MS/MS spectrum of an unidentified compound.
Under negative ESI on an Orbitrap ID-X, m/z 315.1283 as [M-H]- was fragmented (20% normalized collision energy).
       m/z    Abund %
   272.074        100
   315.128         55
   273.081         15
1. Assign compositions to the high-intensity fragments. 273.081 C13H13N4OS-; 272.074 C13H12N4OS-
2. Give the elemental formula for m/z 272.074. C13H12N4OS-
3. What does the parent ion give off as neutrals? C3H6 (propene) to 273.081
4. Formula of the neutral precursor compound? C16H20N4OS
5. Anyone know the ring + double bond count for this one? 9
6. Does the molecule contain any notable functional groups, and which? methoxy, thioether, benzene ring, indole
7. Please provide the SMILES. n1nc(-c2c[nH]c3ccccc23)n(CCOC)c1SC(C)C
